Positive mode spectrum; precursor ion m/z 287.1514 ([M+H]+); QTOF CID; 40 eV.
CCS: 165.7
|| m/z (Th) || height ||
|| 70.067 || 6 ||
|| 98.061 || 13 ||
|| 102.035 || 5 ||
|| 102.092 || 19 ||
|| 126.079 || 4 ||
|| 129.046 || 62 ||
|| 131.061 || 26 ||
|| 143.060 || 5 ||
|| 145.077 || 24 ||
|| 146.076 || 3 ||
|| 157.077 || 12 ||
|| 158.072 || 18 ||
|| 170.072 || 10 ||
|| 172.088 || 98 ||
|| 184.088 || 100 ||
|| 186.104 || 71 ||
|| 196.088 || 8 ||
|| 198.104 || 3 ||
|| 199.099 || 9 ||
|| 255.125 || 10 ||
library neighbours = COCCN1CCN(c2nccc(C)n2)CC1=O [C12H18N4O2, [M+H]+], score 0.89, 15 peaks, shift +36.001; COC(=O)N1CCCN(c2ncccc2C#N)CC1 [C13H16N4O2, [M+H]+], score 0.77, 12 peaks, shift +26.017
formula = C15H18N4O2
smiles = COCCN1CCN(c2cnc3ccccc3n2)CC1=O
